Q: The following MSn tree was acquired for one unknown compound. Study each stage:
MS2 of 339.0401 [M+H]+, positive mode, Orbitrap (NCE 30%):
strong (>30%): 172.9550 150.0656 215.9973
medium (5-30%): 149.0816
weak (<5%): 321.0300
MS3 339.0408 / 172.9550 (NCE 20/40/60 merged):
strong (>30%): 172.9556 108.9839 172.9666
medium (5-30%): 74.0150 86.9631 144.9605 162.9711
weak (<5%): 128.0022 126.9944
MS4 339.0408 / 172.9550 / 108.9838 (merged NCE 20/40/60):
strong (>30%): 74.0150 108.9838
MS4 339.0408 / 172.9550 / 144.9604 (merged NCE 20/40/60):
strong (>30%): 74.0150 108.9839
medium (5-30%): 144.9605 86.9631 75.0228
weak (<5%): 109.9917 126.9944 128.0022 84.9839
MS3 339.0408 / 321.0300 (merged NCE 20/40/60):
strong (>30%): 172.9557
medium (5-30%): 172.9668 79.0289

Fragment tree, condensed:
C14H13Cl2N4O2+, minus C7H10N4O gives C7H3Cl2O+, minus CHClO gives C6H2Cl+
C14H13Cl2N4O2+, minus C7H10N4O gives C7H3Cl2O+, minus CO gives C6H3Cl2+
C14H13Cl2N4O2+, minus H2O gives C14H11Cl2N4O+
- From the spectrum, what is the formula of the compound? C14H12Cl2N4O2
- Give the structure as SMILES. O=C(NCCNC(=O)c1ccc(Cl)cc1Cl)c1cnccn1
